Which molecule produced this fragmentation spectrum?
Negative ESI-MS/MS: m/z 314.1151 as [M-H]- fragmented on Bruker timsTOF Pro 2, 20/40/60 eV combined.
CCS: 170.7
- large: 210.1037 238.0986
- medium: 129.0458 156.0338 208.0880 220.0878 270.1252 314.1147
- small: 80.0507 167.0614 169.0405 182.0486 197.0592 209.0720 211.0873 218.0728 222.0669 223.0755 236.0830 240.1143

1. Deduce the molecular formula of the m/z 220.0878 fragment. C14H10N3-
2. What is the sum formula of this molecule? C16H17N3O4
3. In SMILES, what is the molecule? c12cccc(C(=O)N3CCCC3(COC)C(=O)O)c1nccn2
4. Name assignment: 2-(methoxymethyl)-1-(quinoxaline-5-carbonyl)pyrrolidine-2-carboxylic acid
